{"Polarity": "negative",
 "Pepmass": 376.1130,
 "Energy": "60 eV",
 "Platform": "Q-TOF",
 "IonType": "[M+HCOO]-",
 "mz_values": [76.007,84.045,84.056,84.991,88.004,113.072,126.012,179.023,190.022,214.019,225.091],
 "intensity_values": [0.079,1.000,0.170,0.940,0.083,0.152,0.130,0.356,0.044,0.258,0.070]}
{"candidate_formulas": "C15H20F2NO3P (-0.3 ppm), C14H16F3N3O3 (+1.3 ppm), C17H15F2N3O2 (+4.7 ppm), C9H19F2N5O4S (+6.7 ppm), C15H23FNO2PS (-7.0 ppm); 57 CHNOPSFCl formulas within 10 ppm", "formula": "C14H16F3N3O3", "smiles": "CC(=O)NC1CN(C(=O)NCc2cccc(OC(F)(F)F)c2)C1"}
